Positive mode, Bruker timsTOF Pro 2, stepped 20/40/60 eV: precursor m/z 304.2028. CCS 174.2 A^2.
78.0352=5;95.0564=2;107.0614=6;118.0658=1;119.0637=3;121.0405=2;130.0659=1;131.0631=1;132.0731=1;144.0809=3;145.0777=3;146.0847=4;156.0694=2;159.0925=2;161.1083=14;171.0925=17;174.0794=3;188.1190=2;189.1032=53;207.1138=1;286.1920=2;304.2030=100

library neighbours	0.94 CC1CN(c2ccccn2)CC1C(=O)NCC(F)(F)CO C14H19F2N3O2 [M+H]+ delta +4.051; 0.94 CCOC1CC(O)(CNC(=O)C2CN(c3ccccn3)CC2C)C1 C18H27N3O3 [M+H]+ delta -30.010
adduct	[M+H]+
neutral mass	303.1947
candidate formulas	C15H30NO3P (-2.7 ppm), C17H25N3O2 (+2.8 ppm), C12H26ClN7 (+5.6 ppm); 11 CHNOPSFCl formulas within 10 ppm
formula	C17H25N3O2
precursor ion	C17H26N3O2+
smiles	CC1CN(c2ccccn2)CC1C(=O)NCC1(CO)CCC1
name	(3S,4S)-N-{[1-(hydroxymethyl)cyclobutyl]methyl}-4-methyl-1-(pyridin-2-yl)pyrrolidine-3-carboxamide
